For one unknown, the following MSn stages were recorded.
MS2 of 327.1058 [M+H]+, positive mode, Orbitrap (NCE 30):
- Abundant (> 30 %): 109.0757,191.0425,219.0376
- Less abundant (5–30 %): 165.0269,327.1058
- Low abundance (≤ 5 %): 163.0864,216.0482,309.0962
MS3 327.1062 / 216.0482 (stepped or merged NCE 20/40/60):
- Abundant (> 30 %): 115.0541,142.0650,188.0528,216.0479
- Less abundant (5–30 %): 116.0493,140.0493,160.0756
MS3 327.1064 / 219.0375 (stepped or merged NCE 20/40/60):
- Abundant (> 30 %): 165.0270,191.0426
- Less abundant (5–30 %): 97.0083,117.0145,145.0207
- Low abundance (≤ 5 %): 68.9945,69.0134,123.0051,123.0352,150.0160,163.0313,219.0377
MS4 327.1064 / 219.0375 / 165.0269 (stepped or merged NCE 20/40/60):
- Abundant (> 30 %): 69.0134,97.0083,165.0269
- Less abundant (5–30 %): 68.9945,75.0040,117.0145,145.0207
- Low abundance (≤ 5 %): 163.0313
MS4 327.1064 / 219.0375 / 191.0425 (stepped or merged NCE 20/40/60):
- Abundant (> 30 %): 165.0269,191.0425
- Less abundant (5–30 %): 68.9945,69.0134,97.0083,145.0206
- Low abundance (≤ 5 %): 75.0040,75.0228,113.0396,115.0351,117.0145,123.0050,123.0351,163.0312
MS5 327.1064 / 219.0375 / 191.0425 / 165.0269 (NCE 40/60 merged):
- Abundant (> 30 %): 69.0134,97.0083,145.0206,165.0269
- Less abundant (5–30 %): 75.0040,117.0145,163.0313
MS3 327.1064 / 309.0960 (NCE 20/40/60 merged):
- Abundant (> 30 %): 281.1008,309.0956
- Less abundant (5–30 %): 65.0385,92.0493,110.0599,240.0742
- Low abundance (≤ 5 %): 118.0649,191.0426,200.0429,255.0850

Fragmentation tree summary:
C14H14F3N4O2+, minus C6H8N2 gives C8H6F3N2O2+, minus C3H2O gives C5H4F3N2O+
C14H14F3N4O2+, minus C6H8N2 gives C8H6F3N2O2+, minus CO gives C7H6F3N2O+, minus C2H2 gives C5H4F3N2O+
C14H14F3N4O2+, minus H2O gives C14H12F3N4O+
Elemental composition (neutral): C14H13F3N4O2
Predicted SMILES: Cc1ccc(NC(=O)C(C)n2nc(C(F)(F)F)ccc2=O)nc1
